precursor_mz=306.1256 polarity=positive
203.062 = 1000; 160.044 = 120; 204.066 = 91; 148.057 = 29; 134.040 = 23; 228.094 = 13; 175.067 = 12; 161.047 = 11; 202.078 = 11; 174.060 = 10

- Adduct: [M+H]+
- Possible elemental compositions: C10H20ClN7S (-2.0 ppm), C15H16FN3O3 (+2.5 ppm), C13H21FNO4P (-2.9 ppm), C15H16F5N (-6.4 ppm), C23H15N (-7.0 ppm); 40 CHNOPSFCl formulas within 10 ppm
- Formula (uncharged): C15H16FN3O3
- Fragment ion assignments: 203.062 C11H8FN2O+, 160.044 C9H5FN2+
- Which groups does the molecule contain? ester; amide; methoxy; benzene ring; pyrazole; aryl fluoride
- 2D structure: COC(=O)C(C)NC(=O)c1cc(C)n(-c2cccc(F)c2)n1
- MS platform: Bruker timsTOF Pro 2
- Which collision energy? 40 eV
- Collision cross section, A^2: 172.5
